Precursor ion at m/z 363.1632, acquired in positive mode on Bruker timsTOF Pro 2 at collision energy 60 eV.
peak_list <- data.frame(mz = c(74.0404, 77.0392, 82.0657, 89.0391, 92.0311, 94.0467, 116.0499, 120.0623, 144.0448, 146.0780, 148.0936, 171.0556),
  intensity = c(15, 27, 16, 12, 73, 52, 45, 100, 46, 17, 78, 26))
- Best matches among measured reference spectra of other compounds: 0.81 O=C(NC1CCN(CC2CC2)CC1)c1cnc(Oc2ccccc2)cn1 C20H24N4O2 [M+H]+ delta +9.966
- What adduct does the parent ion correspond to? [M+H]+
- Exact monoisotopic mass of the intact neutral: 362.1554
- Give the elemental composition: C18H20F2N4O2
- Assign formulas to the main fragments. 171.0556 C10H7N2O+; 148.0936 C7H12F2N+; 146.0780 C7H10F2N+; 120.0623 C5H8F2N+; 94.0467 C3H6F2N+; 92.0311 C3H4F2N+; 82.0657 C5H8N+; 74.0404 C3H5FN+
- Annotation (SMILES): O=C(NC1CCN(CC(F)F)CC1)c1cnc(Oc2ccccc2)cn1
